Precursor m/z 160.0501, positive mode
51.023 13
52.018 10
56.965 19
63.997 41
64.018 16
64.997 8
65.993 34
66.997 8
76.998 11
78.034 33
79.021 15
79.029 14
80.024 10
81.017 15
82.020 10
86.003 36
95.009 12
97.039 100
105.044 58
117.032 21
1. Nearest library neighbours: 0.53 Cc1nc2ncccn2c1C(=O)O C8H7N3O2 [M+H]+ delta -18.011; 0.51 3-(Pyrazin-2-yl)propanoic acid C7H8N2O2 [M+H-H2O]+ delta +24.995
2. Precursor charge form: [M+H-H2O]+
3. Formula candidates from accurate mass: C8H7N3O2 (-2.5 ppm)
4. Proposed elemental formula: C8H7N3O2
5. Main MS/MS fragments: 117.032 C6H3N3+
6. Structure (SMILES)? Cc1nn2cccnc2c1C(=O)O
7. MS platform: Orbitrap ID-X
8. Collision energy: NCE 60%
